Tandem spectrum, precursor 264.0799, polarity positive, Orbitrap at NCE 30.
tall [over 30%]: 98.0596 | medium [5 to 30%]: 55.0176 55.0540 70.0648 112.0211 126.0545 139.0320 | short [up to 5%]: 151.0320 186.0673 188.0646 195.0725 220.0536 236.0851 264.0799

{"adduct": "[M+H]+", "formula": "C12H13N3O2S", "smiles": "Cc1ccsc1-c1noc(C2CCC(=O)NC2)n1"}
